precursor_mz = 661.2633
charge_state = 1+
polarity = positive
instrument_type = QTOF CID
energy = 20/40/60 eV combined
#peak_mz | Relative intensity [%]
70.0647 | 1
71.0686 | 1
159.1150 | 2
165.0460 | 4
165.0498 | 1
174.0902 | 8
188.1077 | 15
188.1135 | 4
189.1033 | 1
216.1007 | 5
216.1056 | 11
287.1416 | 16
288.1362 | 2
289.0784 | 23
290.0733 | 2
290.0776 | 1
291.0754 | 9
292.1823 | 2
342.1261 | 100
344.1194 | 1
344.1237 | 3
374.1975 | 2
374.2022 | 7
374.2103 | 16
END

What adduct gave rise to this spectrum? [2M+Na]+. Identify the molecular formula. C16H21N3O2S. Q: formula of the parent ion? C32H42N6NaO4S2+. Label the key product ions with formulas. 174.0902 C11H12NO+, 165.0460 C6H10N2NaS+. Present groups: alcohol, urea, benzene ring, thiazole. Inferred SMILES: Cc1nc(CNC(=O)NC(CO)Cc2ccccc2)sc1C.
